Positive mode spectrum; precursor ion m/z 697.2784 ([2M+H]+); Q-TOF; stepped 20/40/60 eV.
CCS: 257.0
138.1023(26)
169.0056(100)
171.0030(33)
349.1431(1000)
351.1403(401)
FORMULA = C17H21ClN4O2
PRECURSOR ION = C34H43Cl2N8O4+
FRAGMENTS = 169.0056 C8H6ClO2+
SMILES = COc1ccc(C(=O)N2CCn3c(C(C)C)nnc3C2C)cc1Cl
